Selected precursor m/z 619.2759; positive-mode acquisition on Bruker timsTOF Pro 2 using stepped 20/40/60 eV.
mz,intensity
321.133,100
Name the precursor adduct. [2M+Na]+
Neutral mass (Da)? 298.1430
Formula: C16H18N4O2
